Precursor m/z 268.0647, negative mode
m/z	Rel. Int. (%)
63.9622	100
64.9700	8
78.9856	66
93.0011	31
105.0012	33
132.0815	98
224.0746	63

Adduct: [M-H]-
Neutral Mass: 269.0722
Candidate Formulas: C10H17F2NOS2 (+0.1 ppm), C12H15NO4S (-0.8 ppm), C7H16ClN5O2S (+2.4 ppm), C13H16FNS2 (+4.3 ppm); 10 CHNOPSFCl formulas within 5 ppm
Formula: C12H15NO4S
Neutral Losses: CO2 (carbon dioxide) to 224.0746
Rdbe: 6
Smiles: O=C(O)C(c1ccccc1)N1CCS(=O)(=O)CC1
Instrument: Orbitrap ID-X, MSn scans merged into one pseudo-MS2
Collision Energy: NCE 15/20/40/60 merged
